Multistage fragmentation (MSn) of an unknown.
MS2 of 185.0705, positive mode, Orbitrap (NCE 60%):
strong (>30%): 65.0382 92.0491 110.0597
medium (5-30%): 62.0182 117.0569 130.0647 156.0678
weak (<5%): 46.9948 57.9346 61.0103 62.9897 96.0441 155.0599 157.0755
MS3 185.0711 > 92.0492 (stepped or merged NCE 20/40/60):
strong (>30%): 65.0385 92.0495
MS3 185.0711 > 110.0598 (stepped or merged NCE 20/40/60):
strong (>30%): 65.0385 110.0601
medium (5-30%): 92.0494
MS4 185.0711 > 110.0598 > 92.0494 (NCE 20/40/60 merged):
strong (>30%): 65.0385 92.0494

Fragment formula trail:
C11H9N2O+ -(C5H3NO)-> C6H6N+
C11H9N2O+ -(C5HN)-> C6H8NO+ -(H2O)-> C6H6N+
How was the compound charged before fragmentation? [M+H-H2O]+
What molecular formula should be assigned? C11H10N2O2
Elucidated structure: O=C(O)c1cccn1Cc1ccccn1
